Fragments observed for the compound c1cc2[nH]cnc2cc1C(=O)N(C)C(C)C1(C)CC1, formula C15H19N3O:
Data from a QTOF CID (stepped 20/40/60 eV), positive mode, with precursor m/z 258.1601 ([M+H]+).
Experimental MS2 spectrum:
- ABUNDANT, > 30 %: 117.046 [C7H5N2+], 119.061 [C7H7N2+], 145.041 [C8H5N2O+], 176.083 [C9H10N3O+], 258.161 [C15H20N3O+]
- LESS ABUNDANT, 5–30 %: 90.035
- LOW ABUNDANCE, ≤ 5 %: 83.086 [C6H11+], 92.051 [C6H6N+]
Ion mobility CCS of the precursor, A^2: 161.1
